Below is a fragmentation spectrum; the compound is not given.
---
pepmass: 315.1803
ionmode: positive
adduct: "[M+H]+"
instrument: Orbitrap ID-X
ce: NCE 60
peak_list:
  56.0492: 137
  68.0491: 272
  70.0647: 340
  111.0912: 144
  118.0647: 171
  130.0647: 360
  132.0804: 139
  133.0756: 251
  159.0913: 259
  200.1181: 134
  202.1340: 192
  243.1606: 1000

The [M+H]+ assignment implies a neutral mass of 315.1803 - 1.0073 = 314.1730 Da.
Searched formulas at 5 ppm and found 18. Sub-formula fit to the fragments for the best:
C10H19FN10O +0.9 ppm, 100%
C17H22N4O2 -4.0 ppm, 100%
C8H24FN8O2P -4.3 ppm, 88%
C13H18N10 +4.6 ppm, 71%
Parsimony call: C17H22N4O2 (-4.0 ppm, RDBE 9) beats C10H19FN10O, which covers the fragments equally but needs more heteroatom kinds.
With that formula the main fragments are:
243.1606 C14H19N4+, loss of C3H4O2
202.1340 C12H16N3+, loss of C5H7NO2
159.0913 C10H11N2+, loss of C7H12N2O2
133.0756 C8H9N2+, loss of C9H14N2O2
111.0912 C6H11N2+, loss of C11H12N2O2
70.0647 C4H8N+, loss of C13H15N3O2
68.0491 C4H6N+, loss of C13H17N3O2
Answer: Ethyl 4-(3-methyl-1-phenyl-1H-pyrazol-5-yl)piperazine-1-carboxylate; C17H22N4O2; C1CN(c2cc(C)nn2-c2ccccc2)CCN1C(=O)OCC
